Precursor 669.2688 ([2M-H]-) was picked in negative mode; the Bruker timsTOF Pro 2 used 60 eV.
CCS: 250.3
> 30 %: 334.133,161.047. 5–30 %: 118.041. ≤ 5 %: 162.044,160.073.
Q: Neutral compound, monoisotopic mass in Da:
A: 335.1382
Q: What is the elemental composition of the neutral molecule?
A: C18H17N5O2
Q: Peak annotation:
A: 334.133 C18H16N5O2-, 161.047 C7H5N4O-, 118.041 C6H4N3-
Q: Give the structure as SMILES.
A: O=C(NCc1ccc(NC(=O)C2CC2)cc1)c1ccc2[nH]nnc2c1
